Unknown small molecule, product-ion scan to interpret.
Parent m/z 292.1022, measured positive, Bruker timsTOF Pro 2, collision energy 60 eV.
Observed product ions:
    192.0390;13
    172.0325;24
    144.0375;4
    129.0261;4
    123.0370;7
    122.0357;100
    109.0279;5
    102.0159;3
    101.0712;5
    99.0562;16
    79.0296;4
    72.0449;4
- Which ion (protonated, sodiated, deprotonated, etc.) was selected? [M+H]+
- What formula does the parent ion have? C10H13F3N5O2+
- The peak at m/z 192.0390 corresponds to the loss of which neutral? C4H8N2O
- Identify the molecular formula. C10H12F3N5O2
- Moieties: lactam, urea, piperazine, pyrazole, trifluoromethyl
- Structure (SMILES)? O=C1CN(C(=O)Nc2ccn(CC(F)(F)F)n2)CCN1
